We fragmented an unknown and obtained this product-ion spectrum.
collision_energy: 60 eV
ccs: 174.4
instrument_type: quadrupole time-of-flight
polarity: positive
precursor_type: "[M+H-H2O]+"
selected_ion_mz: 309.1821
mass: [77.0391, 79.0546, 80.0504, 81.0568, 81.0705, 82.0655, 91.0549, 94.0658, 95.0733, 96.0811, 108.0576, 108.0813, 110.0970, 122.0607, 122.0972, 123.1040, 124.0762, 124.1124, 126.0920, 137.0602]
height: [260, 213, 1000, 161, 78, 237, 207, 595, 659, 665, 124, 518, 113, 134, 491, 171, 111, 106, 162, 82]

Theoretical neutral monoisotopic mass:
326.1855
Composition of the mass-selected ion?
C17H21N6+
What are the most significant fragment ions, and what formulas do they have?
108.0813 C7H10N+, 96.0811 C6H10N+, 95.0733 C6H9N+, 94.0658 C6H8N+, 80.0504 C5H6N+
Which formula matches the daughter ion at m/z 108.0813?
C7H10N+
Fragment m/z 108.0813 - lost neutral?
C10H11N5
Molecular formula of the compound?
C17H22N6O
In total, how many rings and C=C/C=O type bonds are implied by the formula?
10
Functional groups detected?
secondary amine, urea, pyridine, pyrrolidine, pyrazole
Canonical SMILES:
O=C(Nc1cnn(Cc2ccccn2)c1)N1CCCC12CCNC2
